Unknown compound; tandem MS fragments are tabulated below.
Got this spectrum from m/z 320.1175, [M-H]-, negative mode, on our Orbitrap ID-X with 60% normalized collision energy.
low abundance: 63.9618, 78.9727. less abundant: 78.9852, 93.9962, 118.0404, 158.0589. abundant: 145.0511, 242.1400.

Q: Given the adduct [M-H]-, what is the neutral mass? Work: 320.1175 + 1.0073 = 321.1248 Da.
With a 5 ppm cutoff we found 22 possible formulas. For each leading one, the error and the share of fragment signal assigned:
C13H23NO6S +0.5 ppm, 14%
C14H16FN5O3 +3.3 ppm, 64%
C14H19N5O2S -3.6 ppm, 100%
C12H18F3N5S +4.0 ppm, 64%
C12H13F2N9 -4.4 ppm, 64%
Since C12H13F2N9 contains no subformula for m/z 242.1400, and C14H19N5O2S yields C13H16N5-, the latter is preferred.
We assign C14H19N5O2S, which fits the MS/MS peaks best (-3.6 ppm; RDBE = 8).
Interpretation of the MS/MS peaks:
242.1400 C13H16N5-, loss of CH2O2S
158.0589 C8H6N4-, loss of C6H12NO2S
145.0511 C7H5N4-, loss of C7H13NO2S
93.9962 CH4NO2S-, loss of C13H14N4
78.9852 CH3O2S-, loss of C13H15N5
Output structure CS(=O)(=O)N1CCC(CNc2ncnc3cnccc23)CC1, formula C14H19N5O2S.
